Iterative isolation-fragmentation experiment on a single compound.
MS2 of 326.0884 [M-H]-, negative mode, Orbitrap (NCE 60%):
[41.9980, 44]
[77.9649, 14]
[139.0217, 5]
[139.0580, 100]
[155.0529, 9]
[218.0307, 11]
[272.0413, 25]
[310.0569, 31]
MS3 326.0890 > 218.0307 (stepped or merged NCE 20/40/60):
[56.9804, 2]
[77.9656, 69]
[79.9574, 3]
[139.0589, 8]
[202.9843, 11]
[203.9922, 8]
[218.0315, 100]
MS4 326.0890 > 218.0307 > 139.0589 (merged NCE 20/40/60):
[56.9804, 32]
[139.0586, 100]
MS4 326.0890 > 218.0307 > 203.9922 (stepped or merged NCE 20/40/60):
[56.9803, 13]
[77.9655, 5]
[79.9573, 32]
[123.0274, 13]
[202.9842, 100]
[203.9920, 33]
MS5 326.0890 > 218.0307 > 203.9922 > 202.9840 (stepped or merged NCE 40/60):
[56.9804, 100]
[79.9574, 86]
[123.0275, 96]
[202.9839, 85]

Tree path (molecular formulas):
C15H20NO3S2- -(C7H8O)-> C8H12NO2S2- -(HNO2S)-> C8H11S-
MolecularFormula: C15H21NO3S2
Candidate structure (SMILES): CC(C)(C)c1ccc(S(=O)(=O)NC(=O)C2CC=CCC2)s1
